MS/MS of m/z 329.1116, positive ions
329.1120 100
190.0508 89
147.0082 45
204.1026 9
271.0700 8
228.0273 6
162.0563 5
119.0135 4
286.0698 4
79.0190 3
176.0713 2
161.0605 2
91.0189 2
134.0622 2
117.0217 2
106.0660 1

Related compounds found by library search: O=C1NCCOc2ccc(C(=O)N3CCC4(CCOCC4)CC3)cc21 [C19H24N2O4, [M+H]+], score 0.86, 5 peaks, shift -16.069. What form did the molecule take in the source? [M+H]+. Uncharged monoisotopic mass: 328.1035. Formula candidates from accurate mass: C11H17N6O4P (-1.7 ppm), C15H15F3N2O3 (+2.6 ppm), C19H18FO2P (+4.5 ppm), C16H22FO2PS (-5.8 ppm); 72 CHNOPSFCl formulas within 10 ppm. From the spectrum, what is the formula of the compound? C15H15F3N2O3. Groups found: amide, lactam, benzene ring, trifluoromethyl. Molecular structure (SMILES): C=CCN(CC(F)(F)F)C(=O)c1ccc2c(c1)C(=O)NCCO2. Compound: 5-oxo-N-(prop-2-en-1-yl)-N-(2,2,2-trifluoroethyl)-2,3,4,5-tetrahydro-1,4-benzoxazepine-7-carboxamide. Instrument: Bruker timsTOF Pro 2. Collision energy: stepped 20/40/60 eV. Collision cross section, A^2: 170.3.
